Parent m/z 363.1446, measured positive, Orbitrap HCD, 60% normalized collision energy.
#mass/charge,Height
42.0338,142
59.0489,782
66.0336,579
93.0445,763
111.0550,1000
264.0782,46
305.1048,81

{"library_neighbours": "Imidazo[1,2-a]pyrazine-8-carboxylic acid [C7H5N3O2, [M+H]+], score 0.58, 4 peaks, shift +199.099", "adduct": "[M]+", "formula": "C20H19N4O3+", "fragments": "93.0445 C5H5N2+; 59.0489 C3H7O+", "groups": "ketone, methoxy, benzene ring, imidazole", "smiles": "COCCn1c2c([n+](Cc3cnccn3)c1C)C(=O)c1ccccc1C2=O", "name": "Sepantronium"}
